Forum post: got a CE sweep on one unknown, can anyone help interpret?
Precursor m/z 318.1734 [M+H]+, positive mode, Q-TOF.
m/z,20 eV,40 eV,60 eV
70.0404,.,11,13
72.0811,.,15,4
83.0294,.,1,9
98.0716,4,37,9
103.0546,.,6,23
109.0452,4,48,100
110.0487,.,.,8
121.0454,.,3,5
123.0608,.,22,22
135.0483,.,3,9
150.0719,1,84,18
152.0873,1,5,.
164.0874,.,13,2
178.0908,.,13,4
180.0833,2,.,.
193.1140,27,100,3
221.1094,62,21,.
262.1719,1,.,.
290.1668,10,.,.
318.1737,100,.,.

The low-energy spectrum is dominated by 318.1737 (C16H21FN5O+), the high-energy spectrum by 109.0452 (C7H6F+).
1. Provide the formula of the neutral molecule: C16H20FN5O
2. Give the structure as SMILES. CCn1nncc1CN1CCN(Cc2cccc(F)c2)C(=O)C1
